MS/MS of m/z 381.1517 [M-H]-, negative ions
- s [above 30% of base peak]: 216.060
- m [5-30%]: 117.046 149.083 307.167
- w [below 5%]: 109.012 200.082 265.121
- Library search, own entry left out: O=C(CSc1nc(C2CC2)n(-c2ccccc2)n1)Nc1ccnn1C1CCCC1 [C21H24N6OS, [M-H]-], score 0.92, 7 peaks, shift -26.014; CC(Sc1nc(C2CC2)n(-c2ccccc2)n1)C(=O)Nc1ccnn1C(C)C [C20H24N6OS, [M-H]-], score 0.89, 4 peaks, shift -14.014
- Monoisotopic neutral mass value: 382.1576
- Formula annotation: C19H22N6OS
- What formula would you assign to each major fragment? 216.060 C11H10N3S-
- Rings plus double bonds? 12
- Candidate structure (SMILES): CC(C)n1nccc1NC(=O)CSc1nc(C2CC2)n(-c2ccccc2)n1
- What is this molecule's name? 2-[(5-cyclopropyl-1-phenyl-1H-1,2,4-triazol-3-yl)sulfanyl]-N-[1-(propan-2-yl)-1H-pyrazol-5-yl]acetamide
- Instrument: Bruker timsTOF Pro 2
- Which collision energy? 40 eV
- CCS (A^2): 199.6
